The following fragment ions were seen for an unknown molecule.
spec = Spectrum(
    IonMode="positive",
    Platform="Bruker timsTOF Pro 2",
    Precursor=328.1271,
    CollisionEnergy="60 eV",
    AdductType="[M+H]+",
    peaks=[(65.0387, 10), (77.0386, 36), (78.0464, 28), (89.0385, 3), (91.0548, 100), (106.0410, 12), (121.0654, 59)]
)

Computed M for [M+H]+: 328.1271 - 1.0073 = 327.1198
A 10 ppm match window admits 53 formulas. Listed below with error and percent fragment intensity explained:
C15H16F3N3O2 +1.1 ppm, 100%
C13H13N9O2 +1.8 ppm, 100%
C12H17N5O6 +5.9 ppm, 100%
C17H17N3O4 -6.4 ppm, 100%
The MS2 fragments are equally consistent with C15H16F3N3O2 and with C13H13N9O2; C15H16F3N3O2 is the formula (+1.1 ppm, RDBE 8).
So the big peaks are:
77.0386 C6H5+, loss of C9H12F3N3O2; phenyl
65.0387 C5H5+, loss of C10H12F3N3O2
Pieces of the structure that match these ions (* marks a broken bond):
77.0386 *c1cccc(*)c1
Formula C15H16F3N3O2 - structure COc1cccc(CN(C)C(=O)c2[nH]nc(C(F)(F)F)c2C)c1.
